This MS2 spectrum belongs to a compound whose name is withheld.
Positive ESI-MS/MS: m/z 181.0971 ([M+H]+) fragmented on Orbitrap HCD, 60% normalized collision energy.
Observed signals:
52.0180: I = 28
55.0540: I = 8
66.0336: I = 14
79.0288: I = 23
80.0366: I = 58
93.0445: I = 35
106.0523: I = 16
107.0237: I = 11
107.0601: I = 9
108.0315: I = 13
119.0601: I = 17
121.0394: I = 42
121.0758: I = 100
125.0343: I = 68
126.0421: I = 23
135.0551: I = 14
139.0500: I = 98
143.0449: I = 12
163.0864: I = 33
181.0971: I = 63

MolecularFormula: C9H12N2O2. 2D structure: CC1CCCc2nc(C(=O)O)cn21.
